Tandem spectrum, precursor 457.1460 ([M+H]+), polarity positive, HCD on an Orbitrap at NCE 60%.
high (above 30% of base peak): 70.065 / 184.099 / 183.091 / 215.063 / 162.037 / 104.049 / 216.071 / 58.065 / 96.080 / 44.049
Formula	C23H25ClN4O2S
Smiles	COc1ccc(NC(=O)CSC2=NC3(CCN(C)CC3)N=C2c2ccccc2)cc1Cl
